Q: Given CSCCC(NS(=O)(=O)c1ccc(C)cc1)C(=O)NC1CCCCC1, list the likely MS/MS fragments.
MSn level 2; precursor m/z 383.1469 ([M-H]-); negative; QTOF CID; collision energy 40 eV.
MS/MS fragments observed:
91.0555; 5 C7H7- / 106.0658; 4 C7H8N- / 152.1077; 9 C9H14NO- / 155.0171; 100 C7H7O2S- / 170.0279; 54 C7H8NO2S- / 179.1174; 2 C10H15N2O- / 335.1433; 13 C17H23N2O3S- / 383.1473; 24 C18H27N2O3S2-
